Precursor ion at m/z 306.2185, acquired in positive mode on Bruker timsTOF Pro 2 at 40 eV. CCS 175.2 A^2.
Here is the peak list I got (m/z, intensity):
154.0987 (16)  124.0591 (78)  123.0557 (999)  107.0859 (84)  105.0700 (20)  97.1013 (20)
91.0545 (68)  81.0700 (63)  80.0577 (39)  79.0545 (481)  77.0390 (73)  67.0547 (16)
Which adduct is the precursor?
[M+H]+
Anyone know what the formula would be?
C17H27N3O2
Please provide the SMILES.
CCOC1CC(N(C)C(=O)c2cc(C)n(C)n2)C12CCCC2
Which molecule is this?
N-{3-ethoxyspiro[3.4]octan-1-yl}-N,1,5-trimethyl-1H-pyrazole-3-carboxamide
